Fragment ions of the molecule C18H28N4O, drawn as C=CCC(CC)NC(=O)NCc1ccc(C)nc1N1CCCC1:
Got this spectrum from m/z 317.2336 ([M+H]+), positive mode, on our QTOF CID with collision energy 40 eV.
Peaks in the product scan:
<mz>106.0659 121.0768 145.0771 147.0933 158.0971 160.1003 161.1081 163.1239 173.1081 175.1236</mz>
<intensity>20 3 2 2 2 4 6 35 5 100</intensity>
<assignment>"C7H8N+" "C7H9N2+" "C9H9N2+" "C9H11N2+" "C11H12N+" "C10H12N2+" "C10H13N2+" "C10H15N2+" "C11H13N2+" "C11H15N2+"</assignment>
Collision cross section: 181.5
